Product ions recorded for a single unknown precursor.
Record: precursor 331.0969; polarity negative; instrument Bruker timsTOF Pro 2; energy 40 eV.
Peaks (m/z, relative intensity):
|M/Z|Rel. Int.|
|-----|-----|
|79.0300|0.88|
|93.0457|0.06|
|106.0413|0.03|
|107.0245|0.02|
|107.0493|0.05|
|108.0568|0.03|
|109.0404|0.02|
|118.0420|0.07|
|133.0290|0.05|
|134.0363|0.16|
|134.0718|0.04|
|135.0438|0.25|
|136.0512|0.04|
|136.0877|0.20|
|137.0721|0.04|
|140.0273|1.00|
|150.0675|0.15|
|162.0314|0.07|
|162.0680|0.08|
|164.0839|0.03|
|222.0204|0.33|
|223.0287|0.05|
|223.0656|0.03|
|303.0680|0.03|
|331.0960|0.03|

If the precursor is [M-H]-, then M = 331.0969 + 1.0073 = 332.1042 Da.
formula_candidates=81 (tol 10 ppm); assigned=C16H17ClN4O2; error=+0.5 ppm; rdbe=10
Fragment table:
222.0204 C10H7ClN2O2-, loss of C6H9N2
162.0680 C8H8N3O-, loss of C8H8ClNO
150.0675 C7H8N3O-, loss of C9H8ClNO
140.0273 C7H7ClN-, loss of C9H9N3O2
136.0877 C7H10N3-, loss of C9H6ClNO2
134.0363 C6H4N3O-, loss of C10H12ClNO
79.0300 C4H3N2-, loss of C12H13ClN2O2
Candidate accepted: CCN(CC(=O)Nc1cc(Cl)ccc1C)C(=O)c1cnccn1, C16H17ClN4O2.
